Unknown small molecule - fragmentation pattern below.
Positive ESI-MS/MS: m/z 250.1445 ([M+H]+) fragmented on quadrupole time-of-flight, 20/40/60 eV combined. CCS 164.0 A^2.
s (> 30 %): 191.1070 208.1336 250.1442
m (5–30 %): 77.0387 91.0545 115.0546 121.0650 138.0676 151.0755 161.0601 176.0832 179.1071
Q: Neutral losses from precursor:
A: C2H2O (ketene) to 208.1336
Q: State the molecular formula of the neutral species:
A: C14H19NO3
Q: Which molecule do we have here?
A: 1-[3-(3,5-dimethoxyphenyl)pyrrolidin-1-yl]ethan-1-one
Q: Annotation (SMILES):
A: COc1cc(OC)cc(C2CCN(C(C)=O)C2)c1
